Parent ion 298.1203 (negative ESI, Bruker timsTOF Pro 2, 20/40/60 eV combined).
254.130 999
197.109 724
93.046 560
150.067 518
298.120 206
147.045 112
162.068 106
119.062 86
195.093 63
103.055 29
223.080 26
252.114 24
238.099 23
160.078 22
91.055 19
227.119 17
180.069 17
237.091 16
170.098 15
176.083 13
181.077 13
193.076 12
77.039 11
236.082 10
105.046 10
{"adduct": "[M-H]-", "formula": "C16H17N3O3", "precursor_ion": "C16H16N3O3-", "fragments": "254.130 C15H16N3O-; 150.067 C7H8N3O-; 93.046 C5H5N2-", "smiles": "Cc1ncncc1C(=O)N(C)C(Cc1ccccc1)C(=O)O"}
